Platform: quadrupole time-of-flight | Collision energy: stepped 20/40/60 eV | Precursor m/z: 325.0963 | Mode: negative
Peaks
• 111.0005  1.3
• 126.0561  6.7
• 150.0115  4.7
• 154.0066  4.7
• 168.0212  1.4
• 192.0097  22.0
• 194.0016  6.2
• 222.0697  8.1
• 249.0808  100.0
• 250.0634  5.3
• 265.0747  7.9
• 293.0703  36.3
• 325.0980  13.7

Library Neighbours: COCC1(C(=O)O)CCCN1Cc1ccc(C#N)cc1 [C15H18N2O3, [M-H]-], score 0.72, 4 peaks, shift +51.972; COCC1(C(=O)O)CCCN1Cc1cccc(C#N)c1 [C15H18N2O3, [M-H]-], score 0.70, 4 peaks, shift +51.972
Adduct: [M-H]-
Formula: C15H19ClN2O4
Groups: ester, amide, methoxy, benzene ring, aryl chloride
Smiles: N(C(=O)CNC(=O)c1cccc(Cl)c1)C(C)(CC)C(=O)OC
